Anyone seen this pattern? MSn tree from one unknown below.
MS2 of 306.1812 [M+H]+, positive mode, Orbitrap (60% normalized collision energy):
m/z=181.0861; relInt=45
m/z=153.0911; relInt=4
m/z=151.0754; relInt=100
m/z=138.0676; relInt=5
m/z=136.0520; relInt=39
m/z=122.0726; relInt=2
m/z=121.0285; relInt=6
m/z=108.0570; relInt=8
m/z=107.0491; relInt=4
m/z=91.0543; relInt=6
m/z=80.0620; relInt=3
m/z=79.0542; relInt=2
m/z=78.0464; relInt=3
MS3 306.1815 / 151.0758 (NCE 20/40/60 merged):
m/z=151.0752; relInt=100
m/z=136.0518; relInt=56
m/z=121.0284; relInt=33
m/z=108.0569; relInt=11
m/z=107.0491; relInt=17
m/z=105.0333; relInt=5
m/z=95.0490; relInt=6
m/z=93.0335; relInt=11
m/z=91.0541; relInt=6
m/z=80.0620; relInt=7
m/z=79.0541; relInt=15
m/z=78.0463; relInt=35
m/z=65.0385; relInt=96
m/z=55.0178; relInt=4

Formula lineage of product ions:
C16H24N3O3+, minus C7H13N3O gives C9H11O2+
Chemical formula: C16H23N3O3. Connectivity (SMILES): COc1cc(OC)c(OC)cc1CNCCCn1ccnc1.
